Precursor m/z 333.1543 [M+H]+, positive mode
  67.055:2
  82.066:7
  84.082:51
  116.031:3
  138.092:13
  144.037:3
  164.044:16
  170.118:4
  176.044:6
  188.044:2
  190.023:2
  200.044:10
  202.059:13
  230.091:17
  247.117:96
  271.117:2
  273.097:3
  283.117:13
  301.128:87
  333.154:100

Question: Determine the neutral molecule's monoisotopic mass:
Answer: 332.1460
Question: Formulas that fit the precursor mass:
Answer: C15H24O8 (-0.3 ppm), C11H21ClN8O2 (-1.7 ppm), C14H19F3N4O2 (+3.0 ppm); 50 CHNOPSFCl formulas within 10 ppm
Question: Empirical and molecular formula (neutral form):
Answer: C14H19F3N4O2
Question: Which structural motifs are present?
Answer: amide; methoxy; piperidine; trifluoromethyl
Question: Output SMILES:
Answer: COCCC(=O)N1CCC(Nc2ccc(C(F)(F)F)nn2)CC1
Question: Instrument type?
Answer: Bruker timsTOF Pro 2
Question: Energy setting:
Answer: stepped 20/40/60 eV
